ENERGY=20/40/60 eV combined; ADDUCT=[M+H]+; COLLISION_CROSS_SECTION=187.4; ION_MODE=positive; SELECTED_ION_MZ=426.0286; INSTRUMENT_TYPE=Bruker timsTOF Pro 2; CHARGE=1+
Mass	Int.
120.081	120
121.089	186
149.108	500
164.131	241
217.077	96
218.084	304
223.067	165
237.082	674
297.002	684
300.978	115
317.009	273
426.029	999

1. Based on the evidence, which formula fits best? C17H17BrFN3O2S
2. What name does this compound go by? 5-bromo-4-cyano-N-{2-[(dimethylamino)methyl]-4-methylphenyl}-2-fluorobenzene-1-sulfonamide
3. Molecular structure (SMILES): Cc1ccc(NS(=O)(=O)c2cc(Br)c(C#N)cc2F)c(CN(C)C)c1
